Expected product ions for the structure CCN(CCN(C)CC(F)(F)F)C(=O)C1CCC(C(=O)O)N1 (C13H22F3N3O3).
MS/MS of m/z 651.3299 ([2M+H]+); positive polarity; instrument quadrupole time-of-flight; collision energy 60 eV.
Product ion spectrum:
68.0490 3 C4H6N+
72.0820 4 C4H10N+
100.0759 100 C5H10NO+
114.0560 47 C5H8NO2+
136.0392 2
167.1163 8 C9H15N2O+
167.1189 2
185.1265 12 C7H16F3N2+
CCS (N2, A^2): 242.7
